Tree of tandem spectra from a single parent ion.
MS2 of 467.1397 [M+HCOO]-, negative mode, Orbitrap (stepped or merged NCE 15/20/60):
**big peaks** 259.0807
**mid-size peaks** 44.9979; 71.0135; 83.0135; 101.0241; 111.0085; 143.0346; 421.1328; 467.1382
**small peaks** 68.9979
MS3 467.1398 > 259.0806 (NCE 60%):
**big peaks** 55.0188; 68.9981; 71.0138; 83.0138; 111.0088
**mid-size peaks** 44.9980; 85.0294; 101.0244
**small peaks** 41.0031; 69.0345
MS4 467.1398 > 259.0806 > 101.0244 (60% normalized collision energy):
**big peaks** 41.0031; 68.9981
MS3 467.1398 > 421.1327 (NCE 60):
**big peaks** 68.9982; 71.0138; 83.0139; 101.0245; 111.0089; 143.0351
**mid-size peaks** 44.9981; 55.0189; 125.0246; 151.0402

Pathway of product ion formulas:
C18H27O14- -(C7H12O7)-> C11H15O7- -(C7H10O4)-> C4H5O3-
C18H27O14- -(CH2O2)-> C17H25O12-
Formula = C17H26O12
Class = Terpene glycosides
Smiles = C(O)C1C(O)C(O)C2C(C(=O)OC)=COC(OC3OC(CO)C(O)C(O)C3O)C12
